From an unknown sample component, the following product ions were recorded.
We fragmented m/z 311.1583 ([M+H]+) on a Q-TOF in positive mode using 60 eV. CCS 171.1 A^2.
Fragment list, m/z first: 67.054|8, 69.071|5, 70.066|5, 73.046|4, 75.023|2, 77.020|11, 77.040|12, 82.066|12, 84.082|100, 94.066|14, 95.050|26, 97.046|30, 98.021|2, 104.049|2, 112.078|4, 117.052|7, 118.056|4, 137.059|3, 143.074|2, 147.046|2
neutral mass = 310.1504
fragments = 117.052 C6H7F2+, 84.082 C5H10N+, 82.066 C5H8N+, 70.066 C4H8N+, 69.071 C5H9+, 67.054 C5H7+
formula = C13H21F3N2O3
rdbe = 3
smiles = CC(C)C(NC(=O)C1CCCCC(=O)N1)C(O)C(F)(F)F
name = 7-oxo-N-[(2S,3S)-1,1,1-trifluoro-2-hydroxy-4-methylpentan-3-yl]azepane-2-carboxamide
